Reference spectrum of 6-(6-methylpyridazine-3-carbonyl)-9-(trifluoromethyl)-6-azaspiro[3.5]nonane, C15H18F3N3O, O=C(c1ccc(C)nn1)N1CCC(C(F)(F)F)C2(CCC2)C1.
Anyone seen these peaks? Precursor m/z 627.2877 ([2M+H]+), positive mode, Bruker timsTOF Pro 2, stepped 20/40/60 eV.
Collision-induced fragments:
# large [>30%]
314.148 [C15H19F3N3O+]
# medium [5-30%]
121.040 [C6H5N2O+]
# small [<5%]
120.056
